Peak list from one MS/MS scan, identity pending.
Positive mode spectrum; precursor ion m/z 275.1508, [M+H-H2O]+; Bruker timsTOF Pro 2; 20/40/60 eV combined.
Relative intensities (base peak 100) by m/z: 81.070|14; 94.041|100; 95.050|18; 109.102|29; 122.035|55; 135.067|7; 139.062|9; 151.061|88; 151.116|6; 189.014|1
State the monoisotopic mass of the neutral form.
292.1535
The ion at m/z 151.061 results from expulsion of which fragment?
C8H12O
State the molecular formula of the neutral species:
C14H20N4O3
rdbe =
7
Annotated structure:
Nc1nccnc1C(=O)NCC(C(=O)O)C1CCCCC1
